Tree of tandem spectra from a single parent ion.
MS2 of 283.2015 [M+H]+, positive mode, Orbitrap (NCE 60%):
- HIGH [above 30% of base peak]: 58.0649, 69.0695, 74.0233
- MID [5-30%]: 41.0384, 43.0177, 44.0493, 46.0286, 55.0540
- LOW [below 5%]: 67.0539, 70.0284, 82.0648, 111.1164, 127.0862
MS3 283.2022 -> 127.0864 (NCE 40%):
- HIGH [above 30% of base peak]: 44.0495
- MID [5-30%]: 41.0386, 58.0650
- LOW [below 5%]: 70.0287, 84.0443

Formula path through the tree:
C15H27N2O3+ -(C9H16O2)-> C6H11N2O+
Q: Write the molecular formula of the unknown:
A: C15H26N2O3
Q: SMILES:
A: C(C(=O)N(C1CCC(CC)CC1)C1CC1)C(N)C(=O)O
